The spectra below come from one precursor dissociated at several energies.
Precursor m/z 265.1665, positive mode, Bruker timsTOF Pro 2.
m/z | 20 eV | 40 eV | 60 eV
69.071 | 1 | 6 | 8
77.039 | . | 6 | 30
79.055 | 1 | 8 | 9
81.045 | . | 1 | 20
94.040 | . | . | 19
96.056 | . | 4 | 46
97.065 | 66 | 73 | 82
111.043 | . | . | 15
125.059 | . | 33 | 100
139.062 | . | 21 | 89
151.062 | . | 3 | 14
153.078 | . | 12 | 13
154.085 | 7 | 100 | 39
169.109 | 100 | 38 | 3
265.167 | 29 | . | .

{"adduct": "[M+H]+", "fragments": "169.109 C7H13N4O+; 153.078 C6H9N4O+; 151.062 C6H7N4O+; 97.065 C6H9O+; 96.056 C4H6N3+; 94.040 C4H4N3+; 81.045 C4H5N2+; 77.039 C6H5+", "formula": "C13H20N4O2", "smiles": "COc1ncnc(N(C)C)c1NC(=O)C1CC1(C)C"}
